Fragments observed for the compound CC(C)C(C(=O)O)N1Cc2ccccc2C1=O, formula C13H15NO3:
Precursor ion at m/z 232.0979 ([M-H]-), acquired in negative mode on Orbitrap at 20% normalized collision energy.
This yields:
41.9983 10 CNO-
120.0453 2 C7H6NO-
170.0975 4 C12H12N-
186.0925 2 C12H12NO-
188.1078 100 C12H14NO-
232.0975 24 C13H14NO3-
